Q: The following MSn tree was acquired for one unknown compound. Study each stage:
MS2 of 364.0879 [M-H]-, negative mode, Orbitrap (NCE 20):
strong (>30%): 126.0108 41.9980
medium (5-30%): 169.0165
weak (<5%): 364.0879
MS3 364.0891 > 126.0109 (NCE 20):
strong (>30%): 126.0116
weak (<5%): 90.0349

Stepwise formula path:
C17H19ClN3O2S- -(C11H14N2O2S)-> C6H5ClN-
{"formula": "C17H20ClN3O2S", "smiles": "O=C(NCC(c1cccs1)N1CCOCC1)Nc1cccc(Cl)c1"}
